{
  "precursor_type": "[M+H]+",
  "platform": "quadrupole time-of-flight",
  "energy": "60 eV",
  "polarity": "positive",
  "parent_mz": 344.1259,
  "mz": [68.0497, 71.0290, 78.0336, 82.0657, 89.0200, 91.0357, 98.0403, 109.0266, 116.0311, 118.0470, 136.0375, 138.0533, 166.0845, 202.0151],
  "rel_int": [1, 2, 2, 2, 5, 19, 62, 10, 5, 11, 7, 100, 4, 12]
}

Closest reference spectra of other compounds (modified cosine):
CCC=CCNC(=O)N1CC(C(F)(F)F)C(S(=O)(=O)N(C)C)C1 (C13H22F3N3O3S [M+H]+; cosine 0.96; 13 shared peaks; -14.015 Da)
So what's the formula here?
C12H20F3N3O3S
Which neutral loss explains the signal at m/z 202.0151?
C7H14N2O
Deduced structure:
CN(C)S(=O)(=O)C1CN(C(=O)NC2CCC2)CC1C(F)(F)F
